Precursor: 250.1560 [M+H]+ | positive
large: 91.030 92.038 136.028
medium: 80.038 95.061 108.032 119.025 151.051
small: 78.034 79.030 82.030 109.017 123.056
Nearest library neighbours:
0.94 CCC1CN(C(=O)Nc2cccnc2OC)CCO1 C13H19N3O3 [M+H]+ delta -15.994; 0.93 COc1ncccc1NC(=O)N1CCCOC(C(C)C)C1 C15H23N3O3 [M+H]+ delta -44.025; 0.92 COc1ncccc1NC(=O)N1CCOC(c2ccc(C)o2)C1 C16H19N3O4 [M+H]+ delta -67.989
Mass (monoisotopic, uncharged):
249.1477
Formula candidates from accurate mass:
C10H20FN3O3 (-0.6 ppm), C11H24NO3P (-2.6 ppm), C12H24ClNO2 (-3.3 ppm), C13H19N3O2 (+4.0 ppm), C10H23N3O2S (-9.5 ppm); 6 CHNOPSFCl formulas within 10 ppm
Predicted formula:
C13H19N3O2
Write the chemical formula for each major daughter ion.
136.028 C6H4N2O2+, 108.032 C5H4N2O+, 92.038 C5H4N2+, 91.030 C5H3N2+, 80.038 C4H4N2+
Annotation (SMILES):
COc1ncccc1NC(=O)N1CCC(C)CC1
Instrument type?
Bruker timsTOF Pro 2
Which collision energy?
60 eV
Collision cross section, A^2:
162.8
